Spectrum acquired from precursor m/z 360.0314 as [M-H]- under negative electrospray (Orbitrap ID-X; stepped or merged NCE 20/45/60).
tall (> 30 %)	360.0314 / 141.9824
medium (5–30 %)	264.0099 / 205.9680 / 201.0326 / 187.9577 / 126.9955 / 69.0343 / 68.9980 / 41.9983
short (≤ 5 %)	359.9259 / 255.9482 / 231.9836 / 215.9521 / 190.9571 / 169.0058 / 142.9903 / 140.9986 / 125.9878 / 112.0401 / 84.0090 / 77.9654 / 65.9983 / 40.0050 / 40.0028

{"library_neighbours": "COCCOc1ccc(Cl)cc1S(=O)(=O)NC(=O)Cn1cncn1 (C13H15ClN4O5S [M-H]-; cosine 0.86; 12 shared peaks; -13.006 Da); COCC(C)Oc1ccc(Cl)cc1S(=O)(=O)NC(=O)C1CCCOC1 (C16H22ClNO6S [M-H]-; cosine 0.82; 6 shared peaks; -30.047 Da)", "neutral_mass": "361.0387", "candidate_formulas": "C14H16ClNO6S (0.0 ppm), C21H12FNS2 (-2.3 ppm), C15H9ClFN5O3 (+2.4 ppm), C12H15N3O6S2 (-4.3 ppm), C10H9F2N7O4S (-5.0 ppm); 66 CHNOPSFCl formulas within 5 ppm", "formula": "C14H16ClNO6S", "fragments": "264.0099 C9H11ClNO4S-, 205.9680 C6H5ClNO3S-, 190.9571 C6H4ClO3S-, 187.9577 C6H3ClNO2S-, 126.9955 C6H4ClO-, 69.0343 C4H5O-, 68.9980 C3HO2-, 41.9983 CNO-", "diagnostic_ions": "41.9983 = cyanate", "smiles": "c1(S(=O)(=O)NC(=O)C2=COCC2)cc(Cl)ccc1OCCOC"}
